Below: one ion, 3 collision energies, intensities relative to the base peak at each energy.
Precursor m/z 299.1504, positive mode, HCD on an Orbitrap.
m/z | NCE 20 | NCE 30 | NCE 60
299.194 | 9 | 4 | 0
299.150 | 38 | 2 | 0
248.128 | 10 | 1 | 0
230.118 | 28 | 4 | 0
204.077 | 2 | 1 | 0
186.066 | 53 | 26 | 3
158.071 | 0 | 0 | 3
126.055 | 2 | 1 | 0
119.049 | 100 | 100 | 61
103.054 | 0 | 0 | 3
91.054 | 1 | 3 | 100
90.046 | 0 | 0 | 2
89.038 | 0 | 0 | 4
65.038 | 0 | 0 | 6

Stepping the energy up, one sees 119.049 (C8H7O+) lose its lead to 91.054 (C7H7+).
Determine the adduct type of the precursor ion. [M+H]+. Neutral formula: C16H18N4O2. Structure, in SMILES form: O=C(c1cccc(Cn2ccnn2)c1)N1CC2COCC2C1.
